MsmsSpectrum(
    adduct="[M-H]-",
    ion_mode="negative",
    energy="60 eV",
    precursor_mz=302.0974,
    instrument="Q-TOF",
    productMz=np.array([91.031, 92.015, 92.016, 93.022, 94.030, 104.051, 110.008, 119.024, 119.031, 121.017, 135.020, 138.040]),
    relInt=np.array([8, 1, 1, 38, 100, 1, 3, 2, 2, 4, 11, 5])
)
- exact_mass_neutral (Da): 303.1041
- Formulas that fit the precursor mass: C15H17N3O2S (+1.7 ppm), C14H19ClFNO3 (+3.1 ppm), C13H19FNO4P (+3.6 ppm), C12H21ClF3NS (+3.8 ppm), C20H14FNO (-4.2 ppm); 45 CHNOPSFCl formulas within 10 ppm
- What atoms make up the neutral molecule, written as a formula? C15H17N3O2S
- Which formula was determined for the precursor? C15H16N3O2S-
- Proposed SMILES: C1CCCc2nc(C(C)NC(=O)c3ccc(O)nc3)sc21
